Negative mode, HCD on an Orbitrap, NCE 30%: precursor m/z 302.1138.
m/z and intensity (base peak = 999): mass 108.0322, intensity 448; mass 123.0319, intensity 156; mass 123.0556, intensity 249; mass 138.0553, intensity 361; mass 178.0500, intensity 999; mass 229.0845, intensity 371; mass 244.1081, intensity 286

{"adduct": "[M-H]-", "formula": "C15H17N3O4", "groups": "amide; methoxy; pyridine", "smiles": "COc1ccc(NC(=O)Cn2cc(OC)c(=O)cc2C)cn1"}
